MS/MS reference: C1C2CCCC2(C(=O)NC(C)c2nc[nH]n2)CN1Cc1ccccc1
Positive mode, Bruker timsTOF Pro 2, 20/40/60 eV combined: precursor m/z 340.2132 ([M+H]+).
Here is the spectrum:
strong (>30%): 91.055 228.139 340.214
medium (5-30%): 200.144 227.155
weak (<5%): 81.071 96.056
Collision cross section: 186.7
